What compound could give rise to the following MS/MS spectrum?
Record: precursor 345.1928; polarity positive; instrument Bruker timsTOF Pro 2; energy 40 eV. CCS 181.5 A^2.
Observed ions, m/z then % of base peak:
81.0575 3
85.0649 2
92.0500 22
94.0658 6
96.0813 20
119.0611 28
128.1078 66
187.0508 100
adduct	[M+H]+
formula	C18H24N4O3
smiles	COC1CC(CN(C)C(=O)c2cnc3cc(C)ccn3c2=O)N(C)C1
